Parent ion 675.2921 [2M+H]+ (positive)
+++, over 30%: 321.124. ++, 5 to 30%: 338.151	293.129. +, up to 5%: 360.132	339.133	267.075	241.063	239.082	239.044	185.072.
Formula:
C19H19N3O3
Product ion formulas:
338.151 C19H20N3O3+; 321.124 C19H17N2O3+; 293.129 C18H17N2O2+
RDBE:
12
Structure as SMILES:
NC(=O)c1cccc(Oc2ccc(NC(=O)C3CC=CCC3)cn2)c1
Instrument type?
Bruker timsTOF Pro 2
Collision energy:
60 eV
Collision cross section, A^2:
253.6
